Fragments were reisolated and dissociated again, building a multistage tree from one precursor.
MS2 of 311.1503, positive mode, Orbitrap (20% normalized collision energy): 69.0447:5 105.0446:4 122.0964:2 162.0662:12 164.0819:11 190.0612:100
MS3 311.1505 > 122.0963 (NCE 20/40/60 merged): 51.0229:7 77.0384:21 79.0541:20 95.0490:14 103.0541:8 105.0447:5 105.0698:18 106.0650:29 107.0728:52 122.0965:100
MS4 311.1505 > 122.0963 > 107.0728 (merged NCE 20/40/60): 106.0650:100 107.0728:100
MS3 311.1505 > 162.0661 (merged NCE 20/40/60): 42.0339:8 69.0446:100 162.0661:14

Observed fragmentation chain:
C17H19N4O2+ -(C9H7N3O2)-> C8H12N+ -(CH3)-> C7H9N+
C17H19N4O2+ -(C9H11NO)-> C8H8N3O+
Q: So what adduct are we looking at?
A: [M+H]+
Q: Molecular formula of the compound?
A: C17H18N4O2
Q: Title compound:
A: N-(3,5-dimethylphenyl)-1-[(5-methyl-1,2,4-oxadiazol-3-yl)methyl]-1H-pyrrole-2-carboxamide
Q: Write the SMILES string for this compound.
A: Cc1cc(C)cc(NC(=O)c2cccn2Cc2noc(C)n2)c1
